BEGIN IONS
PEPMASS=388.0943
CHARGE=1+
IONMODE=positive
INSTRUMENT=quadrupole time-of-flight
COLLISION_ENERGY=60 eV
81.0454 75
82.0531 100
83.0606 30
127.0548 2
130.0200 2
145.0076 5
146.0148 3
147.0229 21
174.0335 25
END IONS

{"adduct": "[M+H]+", "formula": "C16H16F3N3O3S", "smiles": "Cn1nccc1S(=O)(=O)N1CC=C(c2cccc(OC(F)(F)F)c2)CC1"}
